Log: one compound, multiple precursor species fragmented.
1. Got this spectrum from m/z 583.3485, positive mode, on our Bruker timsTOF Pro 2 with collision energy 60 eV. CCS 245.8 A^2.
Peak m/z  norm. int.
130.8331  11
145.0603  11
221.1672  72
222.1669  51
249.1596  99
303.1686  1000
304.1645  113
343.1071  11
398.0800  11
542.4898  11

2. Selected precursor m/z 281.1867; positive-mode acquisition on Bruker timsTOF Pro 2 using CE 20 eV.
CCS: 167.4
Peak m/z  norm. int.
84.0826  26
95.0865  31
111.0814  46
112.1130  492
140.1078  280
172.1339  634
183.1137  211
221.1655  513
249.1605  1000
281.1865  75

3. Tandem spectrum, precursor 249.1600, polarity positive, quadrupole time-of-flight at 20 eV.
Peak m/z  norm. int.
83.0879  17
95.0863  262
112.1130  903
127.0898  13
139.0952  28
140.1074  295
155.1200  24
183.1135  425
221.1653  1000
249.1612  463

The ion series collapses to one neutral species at 280.1796 from 583.3485 as [2M+Na]+, 280.1794 from 281.1867 as [M+H]+, 280.1789 from 249.1600 as [M+H-CH3OH]+.
FORMULA	C15H24N2O3
FRAGMENTS	from the [2M+Na]+ precursor, 303.1686 C15H24N2NaO3+, 249.1596 C14H21N2O2+
SMILES	COC(=O)C1(CNC(=O)NC2CC=CC2)CCCCC1
